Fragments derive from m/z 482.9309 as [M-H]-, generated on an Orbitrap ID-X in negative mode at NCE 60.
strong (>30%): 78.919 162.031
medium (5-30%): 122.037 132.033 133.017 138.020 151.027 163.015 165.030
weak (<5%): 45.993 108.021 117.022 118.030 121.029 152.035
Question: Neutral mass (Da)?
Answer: 483.9382
Question: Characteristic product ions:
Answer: 78.919 = bromide
Question: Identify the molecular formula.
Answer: C16H14Br2N4O4
Question: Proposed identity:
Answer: L67
Question: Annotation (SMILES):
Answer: Cc1c(Br)cc(NCC(=O)NN=Cc2cc([N+](=O)[O-])ccc2O)cc1Br
